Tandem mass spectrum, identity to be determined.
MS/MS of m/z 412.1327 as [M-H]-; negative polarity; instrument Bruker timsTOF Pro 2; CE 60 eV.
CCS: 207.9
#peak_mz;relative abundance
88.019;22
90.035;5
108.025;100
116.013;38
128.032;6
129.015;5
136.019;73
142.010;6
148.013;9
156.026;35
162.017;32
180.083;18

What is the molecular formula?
C19H22F3N3O2S
Molecular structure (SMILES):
O=C(Cn1cccc(C(F)(F)F)c1=O)NCCc1nc(C2CCCCC2)cs1
